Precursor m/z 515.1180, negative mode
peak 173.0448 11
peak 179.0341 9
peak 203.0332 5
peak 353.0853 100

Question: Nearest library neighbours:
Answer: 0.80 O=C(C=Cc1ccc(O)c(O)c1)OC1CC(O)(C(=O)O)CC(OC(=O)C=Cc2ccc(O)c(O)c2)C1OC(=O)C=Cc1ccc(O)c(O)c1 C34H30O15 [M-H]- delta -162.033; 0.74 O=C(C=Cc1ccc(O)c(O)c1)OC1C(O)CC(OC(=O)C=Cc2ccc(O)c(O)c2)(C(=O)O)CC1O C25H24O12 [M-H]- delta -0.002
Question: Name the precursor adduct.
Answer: [M-H]-
Question: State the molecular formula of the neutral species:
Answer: C25H24O12
Question: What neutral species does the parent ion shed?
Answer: C9H6O3 (a caffeoyl unit) to 353.0853
Question: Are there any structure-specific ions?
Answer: 179.0341 = caffeate
Question: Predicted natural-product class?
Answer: Shikimates and Phenylpropanoids > Phenylpropanoids (C6-C3) > Cinnamic acids and derivatives
Question: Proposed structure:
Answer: O=C(C=Cc1ccc(O)c(O)c1)OC1CC(O)(C(=O)O)CC(O)C1OC(=O)C=Cc1ccc(O)c(O)c1
Question: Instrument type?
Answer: Orbitrap ID-X
Question: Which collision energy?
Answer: NCE 20
